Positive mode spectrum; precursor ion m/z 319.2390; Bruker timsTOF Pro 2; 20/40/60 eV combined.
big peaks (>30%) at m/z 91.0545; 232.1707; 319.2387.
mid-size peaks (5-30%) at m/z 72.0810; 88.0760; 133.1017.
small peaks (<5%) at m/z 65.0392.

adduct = [M+H]+
formula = C19H30N2O2
name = N-[2-methyl-2-(morpholin-4-yl)propyl]-2-phenylpentanamide
smiles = CCCC(C(=O)NCC(C)(C)N1CCOCC1)c1ccccc1
